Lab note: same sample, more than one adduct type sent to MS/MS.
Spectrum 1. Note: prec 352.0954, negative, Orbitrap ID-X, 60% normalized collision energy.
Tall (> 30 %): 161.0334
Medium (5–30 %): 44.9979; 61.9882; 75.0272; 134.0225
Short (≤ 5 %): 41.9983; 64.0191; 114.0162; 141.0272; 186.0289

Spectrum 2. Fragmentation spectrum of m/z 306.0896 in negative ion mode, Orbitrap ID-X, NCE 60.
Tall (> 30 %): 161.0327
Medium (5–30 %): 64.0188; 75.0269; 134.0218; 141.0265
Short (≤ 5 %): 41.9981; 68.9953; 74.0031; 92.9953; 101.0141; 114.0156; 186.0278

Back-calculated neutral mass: 307.0972 from 352.0954 as [M+HCOO]-, 307.0969 from 306.0896 as [M-H]-.
Formula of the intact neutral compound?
C12H16F3N3OS
Write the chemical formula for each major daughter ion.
from the [M-H]- precursor, 161.0327 C6H4F3N2-, 141.0265 C6H3F2N2-, 75.0269 C3H7S-, 68.9953 CF3-
Inferred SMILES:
CC(C)SCCNC(=O)Nc1cc(C(F)(F)F)ccn1
